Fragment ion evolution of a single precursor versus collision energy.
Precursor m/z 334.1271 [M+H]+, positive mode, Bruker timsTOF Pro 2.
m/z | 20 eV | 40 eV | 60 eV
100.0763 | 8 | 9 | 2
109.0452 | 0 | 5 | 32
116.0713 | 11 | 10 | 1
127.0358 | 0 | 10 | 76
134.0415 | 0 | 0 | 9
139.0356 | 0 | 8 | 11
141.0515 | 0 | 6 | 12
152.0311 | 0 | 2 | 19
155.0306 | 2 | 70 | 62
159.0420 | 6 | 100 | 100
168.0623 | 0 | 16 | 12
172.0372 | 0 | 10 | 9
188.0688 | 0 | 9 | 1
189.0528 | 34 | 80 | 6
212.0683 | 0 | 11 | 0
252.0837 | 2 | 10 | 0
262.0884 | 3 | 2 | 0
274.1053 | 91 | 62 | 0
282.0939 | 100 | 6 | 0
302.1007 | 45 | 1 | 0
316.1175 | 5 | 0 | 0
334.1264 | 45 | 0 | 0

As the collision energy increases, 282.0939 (C14H14F2NO3+) gives way to 159.0420 (C8H6F3+) as the dominant ion.
Can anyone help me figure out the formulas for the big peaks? 302.1007 C14H15F3NO3+; 282.0939 C14H14F2NO3+; 274.1053 C13H15F3NO2+; 212.0683 C11H9F3N+; 189.0528 C9H8F3O+; 168.0623 C9H8F2N+; 159.0420 C8H6F3+; 155.0306 C8H5F2O+
Neutral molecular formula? C15H18F3NO4
Resolved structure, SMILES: COC(C(=O)N1CC(O)CC1CO)c1ccccc1C(F)(F)F
